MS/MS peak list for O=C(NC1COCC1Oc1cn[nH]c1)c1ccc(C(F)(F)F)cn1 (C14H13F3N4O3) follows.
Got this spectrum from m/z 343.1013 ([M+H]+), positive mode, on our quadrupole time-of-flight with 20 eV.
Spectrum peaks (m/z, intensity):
{"mz": [98.0603,107.0607,123.0555,125.0712,135.0555,153.0660,174.0164,191.0429,229.0588,241.0587,259.0692,281.0646,299.0752,307.0804,325.0907,343.1011],
 "int": [6,15,8,5,75,46,12,36,6,5,5,13,7,6,29,100],
 "label": ["C5H8NO+","C6H7N2+","C6H7N2O+","C6H9N2O+","C7H7N2O+","C7H9N2O2+","C7H3F3NO+","C7H6F3N2O+","C10H8F3N2O+","C11H8F3N2O+","C11H10F3N2O2+","C12H8F3N4O+","C12H10F3N4O2+","C14H10F3N4O+","C14H12F3N4O2+","C14H14F3N4O3+"]}
